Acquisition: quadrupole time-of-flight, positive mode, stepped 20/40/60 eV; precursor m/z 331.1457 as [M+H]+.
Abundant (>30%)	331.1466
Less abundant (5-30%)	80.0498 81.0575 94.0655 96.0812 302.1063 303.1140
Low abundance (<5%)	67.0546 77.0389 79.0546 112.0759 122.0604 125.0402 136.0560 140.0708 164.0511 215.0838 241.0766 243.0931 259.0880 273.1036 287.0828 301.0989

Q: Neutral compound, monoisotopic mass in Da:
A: 330.1380
Q: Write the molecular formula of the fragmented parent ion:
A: C18H20FN2O3+
Q: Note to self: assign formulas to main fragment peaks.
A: 303.1140 C16H16FN2O3+; 302.1063 C16H15FN2O3+; 287.0828 C15H12FN2O3+
Q: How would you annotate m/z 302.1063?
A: C16H15FN2O3+
Q: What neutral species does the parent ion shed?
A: C2H4 (ethylene) to 303.1140
Q: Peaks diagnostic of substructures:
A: 77.0389 = phenyl
Q: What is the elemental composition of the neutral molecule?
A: C18H19FN2O3
Q: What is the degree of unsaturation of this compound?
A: 10
Q: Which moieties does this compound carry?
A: carboxylic acid, benzene ring, pyrimidine, aryl fluoride
Q: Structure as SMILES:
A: CCOc1ccc(C=Cc2ncc(C(=O)O)c(C(C)C)n2)cc1F
